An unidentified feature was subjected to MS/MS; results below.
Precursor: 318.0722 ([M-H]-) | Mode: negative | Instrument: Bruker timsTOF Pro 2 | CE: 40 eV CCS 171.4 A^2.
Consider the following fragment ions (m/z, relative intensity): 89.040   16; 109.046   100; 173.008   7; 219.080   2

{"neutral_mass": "319.0791", "precursor_ion": "C15H13FN3O2S-", "fragments": "173.008 C7H6FO2S-, 109.046 C7H6F-", "formula": "C15H14FN3O2S", "rdbe": "10", "groups": "aniline nitrogen; nitrile; sulfonamide; benzene ring; aryl fluoride", "smiles": "CNc1ccc(C#N)cc1NS(=O)(=O)c1ccc(C)cc1F", "name": "N-[5-cyano-2-(methylamino)phenyl]-2-fluoro-4-methylbenzene-1-sulfonamide"}
